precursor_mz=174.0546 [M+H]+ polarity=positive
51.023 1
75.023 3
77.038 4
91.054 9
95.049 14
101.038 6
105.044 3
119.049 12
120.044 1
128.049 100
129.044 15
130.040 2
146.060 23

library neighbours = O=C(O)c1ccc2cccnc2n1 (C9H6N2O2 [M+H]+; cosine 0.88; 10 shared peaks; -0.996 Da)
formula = C10H7NO2
precursor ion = C10H8NO2+
diagnostic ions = 77.038 = phenyl
smiles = O=C(O)c1nccc2ccccc12
name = Isoquinoline-1-carboxylic acid
instrument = Orbitrap ID-X
collision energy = 60% (normalized)
